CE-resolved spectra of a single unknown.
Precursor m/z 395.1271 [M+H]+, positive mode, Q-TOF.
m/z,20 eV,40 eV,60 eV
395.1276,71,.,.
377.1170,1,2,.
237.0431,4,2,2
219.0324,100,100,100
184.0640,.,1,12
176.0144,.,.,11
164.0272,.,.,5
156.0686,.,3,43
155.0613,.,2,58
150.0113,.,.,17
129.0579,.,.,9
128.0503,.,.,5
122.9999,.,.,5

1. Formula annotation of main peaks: 219.0324 C11H8ClN2O+, 156.0686 C10H8N2+, 155.0613 C10H7N2+
2. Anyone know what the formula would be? C21H19ClN4O2
3. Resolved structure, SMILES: C1Cc2ccc(NC(=O)c3cc(C)n(-c4cccc(Cl)c4)n3)cc2C(=O)N1C
